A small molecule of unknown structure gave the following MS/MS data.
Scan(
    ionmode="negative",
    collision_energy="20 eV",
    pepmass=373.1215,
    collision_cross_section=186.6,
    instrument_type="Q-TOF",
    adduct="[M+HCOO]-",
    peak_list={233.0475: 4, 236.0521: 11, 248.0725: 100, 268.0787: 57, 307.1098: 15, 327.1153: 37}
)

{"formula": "C15H18F2N2O4", "smiles": "C(=O)(c1c(F)ccc(F)c1OC)N1CCCC(O)(CC(N)=O)C1"}
